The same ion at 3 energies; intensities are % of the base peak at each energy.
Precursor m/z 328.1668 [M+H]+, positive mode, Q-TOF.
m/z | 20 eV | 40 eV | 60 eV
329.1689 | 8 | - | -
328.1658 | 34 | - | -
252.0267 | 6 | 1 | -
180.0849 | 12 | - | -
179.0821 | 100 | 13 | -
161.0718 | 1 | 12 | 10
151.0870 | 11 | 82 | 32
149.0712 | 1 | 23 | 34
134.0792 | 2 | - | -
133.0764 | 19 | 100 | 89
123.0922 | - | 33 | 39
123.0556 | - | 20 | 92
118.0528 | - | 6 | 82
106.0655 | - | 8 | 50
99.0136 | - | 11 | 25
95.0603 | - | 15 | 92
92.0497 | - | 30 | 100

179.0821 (C9H11N2O2+) dominates at low energy and 92.0497 (C6H6N+) at high energy.
Question: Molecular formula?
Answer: C18H21N3O3
Question: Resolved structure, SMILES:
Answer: COc1ccc2c(c1)CCN2C(=O)c1cn(C)nc1C1CCOC1
